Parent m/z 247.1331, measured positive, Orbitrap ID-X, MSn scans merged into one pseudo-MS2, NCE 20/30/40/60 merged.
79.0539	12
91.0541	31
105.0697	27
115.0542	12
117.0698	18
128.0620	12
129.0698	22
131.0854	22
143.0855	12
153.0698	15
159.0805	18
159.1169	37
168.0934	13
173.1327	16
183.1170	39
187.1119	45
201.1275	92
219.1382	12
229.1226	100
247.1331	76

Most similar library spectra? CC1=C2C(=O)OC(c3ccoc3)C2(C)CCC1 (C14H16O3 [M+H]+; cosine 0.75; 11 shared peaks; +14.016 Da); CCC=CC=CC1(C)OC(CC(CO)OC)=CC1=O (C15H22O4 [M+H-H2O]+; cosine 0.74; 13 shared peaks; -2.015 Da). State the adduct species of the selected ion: [M+H-2H2O]+. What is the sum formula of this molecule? C15H22O5. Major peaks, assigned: 229.1226 C15H17O2+; 201.1275 C14H17O+; 187.1119 C13H15O+. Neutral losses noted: H2O (water) to 229.1226, CH2O2 (formic acid (or H2O + CO)) to 201.1275, C2H4O2 (acetic acid) to 187.1119. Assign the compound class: Lipids and lipid-like molecules > Prenol lipids > Terpene lactones. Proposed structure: C=C1C(=O)OC2C1CCC(C)C(CCC(=O)O)C2(C)O.
